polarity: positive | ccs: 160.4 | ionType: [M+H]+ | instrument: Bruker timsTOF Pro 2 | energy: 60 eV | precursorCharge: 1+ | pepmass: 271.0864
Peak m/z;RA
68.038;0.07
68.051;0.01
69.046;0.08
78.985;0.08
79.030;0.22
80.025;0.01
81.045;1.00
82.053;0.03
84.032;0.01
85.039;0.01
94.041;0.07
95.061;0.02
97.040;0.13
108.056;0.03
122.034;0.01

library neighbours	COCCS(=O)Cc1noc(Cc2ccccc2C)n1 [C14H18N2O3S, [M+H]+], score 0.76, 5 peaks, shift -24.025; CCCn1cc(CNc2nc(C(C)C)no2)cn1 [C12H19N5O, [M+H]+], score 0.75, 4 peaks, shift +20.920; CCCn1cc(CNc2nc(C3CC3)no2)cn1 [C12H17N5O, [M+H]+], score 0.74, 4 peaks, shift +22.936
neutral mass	270.0787
formula	C10H14N4O3S
groups	sulfone; imidazole
smiles	CC(C)c1noc(Cn2ccnc2S(C)(=O)=O)n1
